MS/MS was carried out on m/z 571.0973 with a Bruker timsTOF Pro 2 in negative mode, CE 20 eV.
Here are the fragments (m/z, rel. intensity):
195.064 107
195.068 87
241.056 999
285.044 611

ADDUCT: [2M-H]-
NEUTRAL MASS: 286.0524
PRECURSOR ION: C26H19N8O4S2-
FRAGMENTS: 241.056 C12H9N4S-, 195.068 C11H7N4-
FORMULA: C13H10N4O2S
RDBE: 11
GROUPS: carboxylic acid, thioether, benzene ring
SMILES: O=C(O)CSc1ccc2nnc(-c3ccccc3)n2n1
